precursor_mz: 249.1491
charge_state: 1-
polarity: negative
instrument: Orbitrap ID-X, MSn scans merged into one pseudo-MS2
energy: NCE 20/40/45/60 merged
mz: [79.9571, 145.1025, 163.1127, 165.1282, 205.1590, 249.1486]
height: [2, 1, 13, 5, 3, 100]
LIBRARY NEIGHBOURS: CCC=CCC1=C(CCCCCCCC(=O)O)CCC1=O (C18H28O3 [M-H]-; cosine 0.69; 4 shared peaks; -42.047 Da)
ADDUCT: [M-H]-
NEUTRAL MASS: 250.1569
CANDIDATE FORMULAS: C13H24F2S (-1.2 ppm), C10H23ClN4O (+1.3 ppm), C9H23N4O2P (+2.1 ppm), C15H22O3 (-2.1 ppm), C8H19FN6O2 (+4.1 ppm); 6 CHNOPSFCl formulas within 5 ppm
FORMULA: C15H22O3
FRAGMENTS: 205.1590 C14H21O-, 165.1282 C11H17O-, 163.1127 C11H15O-
RDBE: 5
NP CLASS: Terpenoids; Sesquiterpenoids; Valerenane sesquiterpenoids
SMILES: CC(=CC1CCC(C)C2C1=C(C)CC2O)C(=O)O
NAME: Hydroxyvalerenic Acid
